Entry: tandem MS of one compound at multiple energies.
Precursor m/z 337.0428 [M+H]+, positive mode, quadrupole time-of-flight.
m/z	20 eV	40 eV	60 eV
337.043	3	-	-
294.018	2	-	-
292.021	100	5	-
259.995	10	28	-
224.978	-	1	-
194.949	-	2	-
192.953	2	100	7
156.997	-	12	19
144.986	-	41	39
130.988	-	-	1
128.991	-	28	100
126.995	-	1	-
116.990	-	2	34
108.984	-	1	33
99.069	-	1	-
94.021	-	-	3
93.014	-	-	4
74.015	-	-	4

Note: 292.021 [C11H12ClFNO3S+] is the top peak at low CE, replaced by 128.991 [C6H3ClF+] once the energy is high.
fragments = 292.021 C11H12ClFNO3S+, 259.995 C10H8ClFNO2S+, 192.953 C6H3ClFO2S+, 128.991 C6H3ClF+, 108.984 C6H2Cl+
formula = C12H14ClFN2O4S
smiles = O=S(=O)(c1c(F)cccc1Cl)N1CC(OC)CC1C(N)=O
